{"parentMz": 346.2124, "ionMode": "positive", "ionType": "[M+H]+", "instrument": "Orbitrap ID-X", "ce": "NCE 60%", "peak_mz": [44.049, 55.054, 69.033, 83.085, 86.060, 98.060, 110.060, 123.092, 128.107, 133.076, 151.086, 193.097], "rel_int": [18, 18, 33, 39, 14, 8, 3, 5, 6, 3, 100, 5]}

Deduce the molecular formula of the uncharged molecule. C19H27N3O3
Write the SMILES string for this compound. Cc1cnc2c(c1)N(C(=O)CC(C)NC(=O)C1CCCCC1)CCO2
